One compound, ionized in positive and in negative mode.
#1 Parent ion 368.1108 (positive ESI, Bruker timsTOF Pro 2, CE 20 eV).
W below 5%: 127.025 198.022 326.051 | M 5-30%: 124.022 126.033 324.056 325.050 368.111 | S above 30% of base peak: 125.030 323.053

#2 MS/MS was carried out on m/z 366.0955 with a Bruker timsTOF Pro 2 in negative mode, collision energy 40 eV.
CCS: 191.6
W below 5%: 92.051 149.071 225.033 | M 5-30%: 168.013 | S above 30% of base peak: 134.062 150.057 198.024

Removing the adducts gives 367.1035 from 368.1108 as [M+H]+; 367.1028 from 366.0955 as [M-H]-.
Formula	C16H21N3O3S2
Fragments	from the [M+H]+ precursor, 323.053 C14H15N2O3S2+, 198.022 C8H8NO3S+, 125.030 C6H7NS+, 124.022 C6H6NS+
Smiles	CNC(=O)c1ccc(S(=O)(=O)NCC(c2cccs2)N(C)C)cc1
